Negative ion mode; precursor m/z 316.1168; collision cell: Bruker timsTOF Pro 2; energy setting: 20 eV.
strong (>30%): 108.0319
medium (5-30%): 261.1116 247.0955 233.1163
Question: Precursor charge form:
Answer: [M-H]-
Question: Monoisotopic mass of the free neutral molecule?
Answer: 317.1236
Question: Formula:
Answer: C13H15N7O3
Question: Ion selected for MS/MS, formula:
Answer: C13H14N7O3-
Question: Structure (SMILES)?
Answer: c1cc(C(=O)NC(CC(C)C)c2nc(-c3nnc[nH]3)no2)no1
